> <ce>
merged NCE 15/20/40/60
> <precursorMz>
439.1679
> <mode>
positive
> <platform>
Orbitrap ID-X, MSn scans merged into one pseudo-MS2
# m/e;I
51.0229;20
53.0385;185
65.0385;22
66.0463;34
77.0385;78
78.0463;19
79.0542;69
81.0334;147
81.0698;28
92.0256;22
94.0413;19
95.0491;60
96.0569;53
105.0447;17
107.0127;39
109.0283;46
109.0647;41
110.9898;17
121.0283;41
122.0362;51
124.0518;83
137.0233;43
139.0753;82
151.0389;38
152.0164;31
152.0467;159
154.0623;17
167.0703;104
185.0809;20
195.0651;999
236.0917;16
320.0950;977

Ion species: [M+H]+. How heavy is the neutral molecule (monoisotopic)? 438.1613. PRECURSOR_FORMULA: C24H27N2O4S+. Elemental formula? C24H26N2O4S. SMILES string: COc1cc(C(=O)NCC(c2cccs2)N2CCc3ccccc32)cc(OC)c1OC.
